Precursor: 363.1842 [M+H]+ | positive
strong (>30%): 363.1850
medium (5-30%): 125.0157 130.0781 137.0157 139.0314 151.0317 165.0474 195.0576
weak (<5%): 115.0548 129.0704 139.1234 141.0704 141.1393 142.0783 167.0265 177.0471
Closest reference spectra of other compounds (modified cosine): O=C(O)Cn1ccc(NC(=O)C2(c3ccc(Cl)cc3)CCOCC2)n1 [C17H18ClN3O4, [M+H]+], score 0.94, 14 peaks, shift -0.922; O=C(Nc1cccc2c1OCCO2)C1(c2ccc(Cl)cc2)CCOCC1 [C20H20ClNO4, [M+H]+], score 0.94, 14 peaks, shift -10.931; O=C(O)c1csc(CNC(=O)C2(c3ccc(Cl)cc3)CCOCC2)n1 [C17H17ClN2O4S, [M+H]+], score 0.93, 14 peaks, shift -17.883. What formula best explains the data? C20H27ClN2O2. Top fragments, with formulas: 195.0576 C11H12ClO+, 165.0474 C10H10Cl+, 139.0314 C8H8Cl+, 137.0157 C8H6Cl+, 125.0157 C7H6Cl+. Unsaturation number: 8. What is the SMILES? O=C(N1CCCC2(CCNC2)C1)C1(c2ccc(Cl)cc2)CCOCC1. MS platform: Bruker timsTOF Pro 2. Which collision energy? stepped 20/40/60 eV. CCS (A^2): 187.8.
